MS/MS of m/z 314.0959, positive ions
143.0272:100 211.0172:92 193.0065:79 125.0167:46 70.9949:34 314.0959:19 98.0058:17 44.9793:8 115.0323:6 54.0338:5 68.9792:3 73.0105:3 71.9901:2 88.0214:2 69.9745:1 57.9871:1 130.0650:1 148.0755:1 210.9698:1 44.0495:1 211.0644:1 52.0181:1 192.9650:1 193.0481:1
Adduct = [M+H]+
Candidate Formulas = C16H15N3O2S (+0.4 ppm), C14H9F2N7 (-0.4 ppm), C14H17FNO4P (+2.2 ppm), C13H13F2N3O4 (+3.9 ppm), C13H13F6NO (-4.8 ppm); 26 CHNOPSFCl formulas within 5 ppm
Formula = C16H15N3O2S
Smiles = CCN(C(=O)c1cnc2scc(C)n2c1=O)c1ccccc1
Instrument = Orbitrap ID-X, MSn scans merged into one pseudo-MS2
Collision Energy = merged NCE 15/20/30/40/60
